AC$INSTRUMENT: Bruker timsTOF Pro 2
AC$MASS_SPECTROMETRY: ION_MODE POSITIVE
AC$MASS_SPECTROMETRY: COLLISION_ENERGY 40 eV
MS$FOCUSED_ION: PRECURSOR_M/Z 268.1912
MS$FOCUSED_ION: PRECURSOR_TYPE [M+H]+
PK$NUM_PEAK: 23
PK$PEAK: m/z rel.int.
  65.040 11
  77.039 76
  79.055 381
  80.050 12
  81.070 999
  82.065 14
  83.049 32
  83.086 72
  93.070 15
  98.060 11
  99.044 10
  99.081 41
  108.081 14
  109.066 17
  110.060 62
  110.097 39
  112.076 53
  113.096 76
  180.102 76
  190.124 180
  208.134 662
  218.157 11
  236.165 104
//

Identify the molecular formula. C15H25NO3. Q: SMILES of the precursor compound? C(=O)(N1CCC(O)(C2CC2)C1)C1(CCOC)CCC1.
